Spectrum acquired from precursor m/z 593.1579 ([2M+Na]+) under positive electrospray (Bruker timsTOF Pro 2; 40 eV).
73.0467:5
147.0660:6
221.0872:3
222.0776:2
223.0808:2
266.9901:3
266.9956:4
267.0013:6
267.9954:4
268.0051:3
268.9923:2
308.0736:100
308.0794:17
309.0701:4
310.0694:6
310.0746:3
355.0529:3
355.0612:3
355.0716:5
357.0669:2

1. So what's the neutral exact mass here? 285.0835
2. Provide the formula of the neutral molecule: C13H16FNO3S
3. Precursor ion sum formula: C26H32F2N2NaO6S2+
4. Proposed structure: Cc1cc(CNC(=O)C2CCS(=O)(=O)C2)ccc1F
